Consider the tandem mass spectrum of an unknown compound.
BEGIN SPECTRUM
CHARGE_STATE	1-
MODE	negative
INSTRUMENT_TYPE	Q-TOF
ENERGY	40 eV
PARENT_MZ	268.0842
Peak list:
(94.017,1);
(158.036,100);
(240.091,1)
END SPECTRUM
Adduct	[M-H]-
Formula	C13H11N5O2
Smiles	COc1cc(C(=O)Nc2nc3ccccc3[nH]2)ncn1
Name	N-(1H-1,3-benzodiazol-2-yl)-6-methoxypyrimidine-4-carboxamide
